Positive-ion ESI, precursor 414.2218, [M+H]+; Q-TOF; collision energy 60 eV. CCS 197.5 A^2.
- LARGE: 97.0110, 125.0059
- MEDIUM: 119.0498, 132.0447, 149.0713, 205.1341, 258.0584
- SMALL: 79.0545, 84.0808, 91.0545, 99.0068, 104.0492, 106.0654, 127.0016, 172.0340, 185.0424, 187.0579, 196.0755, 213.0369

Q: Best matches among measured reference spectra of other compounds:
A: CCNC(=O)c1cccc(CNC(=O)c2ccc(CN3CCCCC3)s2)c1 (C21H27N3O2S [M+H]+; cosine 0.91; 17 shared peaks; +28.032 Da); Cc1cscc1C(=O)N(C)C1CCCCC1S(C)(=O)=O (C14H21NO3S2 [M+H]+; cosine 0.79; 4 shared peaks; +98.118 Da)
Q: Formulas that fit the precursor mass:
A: C18H34F3N3S2 (-0.2 ppm), C20H29F6NO (-2.0 ppm), C23H31N3O2S (+2.0 ppm), C20H35ClF3NS (+3.5 ppm), C15H30ClF2N7O2 (+6.7 ppm); 80 CHNOPSFCl formulas within 10 ppm
Q: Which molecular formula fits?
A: C23H31N3O2S
Q: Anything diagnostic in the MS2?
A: 91.0545 = benzyl/tropylium; 84.0808 = tetrahydropyridinium (piperidine type)
Q: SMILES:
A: CCC(C)NC(=O)c1cccc(CNC(=O)c2ccc(CN3CCCCC3)s2)c1
